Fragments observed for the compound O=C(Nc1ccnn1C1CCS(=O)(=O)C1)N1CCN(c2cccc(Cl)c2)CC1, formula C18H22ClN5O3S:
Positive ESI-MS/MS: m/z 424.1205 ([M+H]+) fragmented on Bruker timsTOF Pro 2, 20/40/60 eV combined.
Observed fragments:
strong (>30%): 119.017 [C4H7O2S+] 197.085 [C10H14ClN2+] 228.045
medium (5-30%): 110.036 [C4H4N3O+] 154.043 [C8H9ClN+]
CCS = 193.0
